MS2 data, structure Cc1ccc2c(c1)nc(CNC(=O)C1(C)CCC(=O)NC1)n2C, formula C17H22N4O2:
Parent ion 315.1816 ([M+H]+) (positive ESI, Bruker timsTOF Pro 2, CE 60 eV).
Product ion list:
mz = [91.0555, 106.0663, 116.0502, 117.0583, 132.0798, 143.0622, 144.0690, 145.0761, 158.0845, 159.0923];
intensity = [0.07, 0.06, 0.03, 0.15, 0.05, 0.06, 0.13, 0.06, 0.07, 1.00];
label = ["C7H7+", "C7H8N+", "C8H6N+", "C8H7N+", "", "C9H7N2+", "C9H8N2+", "C9H9N2+", "C10H10N2+", "C10H11N2+"]
